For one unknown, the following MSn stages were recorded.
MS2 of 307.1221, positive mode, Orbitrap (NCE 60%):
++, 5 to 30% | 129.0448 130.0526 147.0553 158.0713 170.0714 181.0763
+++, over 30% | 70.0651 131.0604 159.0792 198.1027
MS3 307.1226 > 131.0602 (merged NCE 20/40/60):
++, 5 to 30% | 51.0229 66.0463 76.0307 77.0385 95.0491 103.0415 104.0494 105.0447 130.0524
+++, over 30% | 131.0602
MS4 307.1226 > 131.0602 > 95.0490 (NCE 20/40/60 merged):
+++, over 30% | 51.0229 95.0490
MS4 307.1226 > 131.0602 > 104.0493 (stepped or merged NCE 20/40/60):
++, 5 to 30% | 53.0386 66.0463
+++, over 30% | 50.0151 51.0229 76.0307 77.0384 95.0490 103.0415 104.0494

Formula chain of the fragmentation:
C14H19N4O2S+ -(C6H12N2O2S)-> C8H7N2+ -(CHN)-> C7H6N+
1. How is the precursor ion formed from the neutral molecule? [M+H]+
2. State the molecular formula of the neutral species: C14H18N4O2S
3. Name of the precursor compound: N-methyl-N-[1-(quinoxalin-2-yl)pyrrolidin-3-yl]methanesulfonamide
4. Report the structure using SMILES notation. CN(C1CCN(c2cnc3ccccc3n2)C1)S(C)(=O)=O
